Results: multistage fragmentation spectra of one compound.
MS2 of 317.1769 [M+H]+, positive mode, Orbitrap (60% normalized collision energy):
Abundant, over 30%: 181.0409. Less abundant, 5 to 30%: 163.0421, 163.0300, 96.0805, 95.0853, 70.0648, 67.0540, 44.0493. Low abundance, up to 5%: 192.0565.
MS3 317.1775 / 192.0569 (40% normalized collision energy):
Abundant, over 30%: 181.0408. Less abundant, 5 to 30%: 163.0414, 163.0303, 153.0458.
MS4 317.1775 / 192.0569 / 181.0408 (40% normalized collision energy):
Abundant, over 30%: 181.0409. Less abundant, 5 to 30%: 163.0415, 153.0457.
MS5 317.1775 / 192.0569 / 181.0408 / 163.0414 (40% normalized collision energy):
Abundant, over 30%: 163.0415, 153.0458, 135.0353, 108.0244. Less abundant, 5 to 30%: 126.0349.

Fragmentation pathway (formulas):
C17H22FN4O+, minus C8H15N gives C9H7FN3O+
FORMULA: C17H21FN4O
SMILES: CN1CCC2(CCCN2C(=O)c2cc(F)cc3[nH]cnc23)CC1
